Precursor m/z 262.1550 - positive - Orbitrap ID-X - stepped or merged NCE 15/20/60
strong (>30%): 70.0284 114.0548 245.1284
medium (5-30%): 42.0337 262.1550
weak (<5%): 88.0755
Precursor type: [M+H]+. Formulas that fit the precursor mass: C14H19N3O2 (0.0 ppm), C7H19N9S (-2.6 ppm), C9H19F4N3O (+5.0 ppm); 5 CHNOPSFCl formulas within 5 ppm. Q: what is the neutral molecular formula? C14H19N3O2. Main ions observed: 245.1284 C14H17N2O2+; 114.0548 C5H8NO2+; 88.0755 C4H10NO+; 70.0284 C3H4NO+; 42.0337 C2H4N+. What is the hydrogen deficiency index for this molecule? 7. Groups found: primary amine; urea; benzene ring; morpholine. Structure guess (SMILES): NC1c2ccccc2CC1NC(=O)N1CCOCC1.
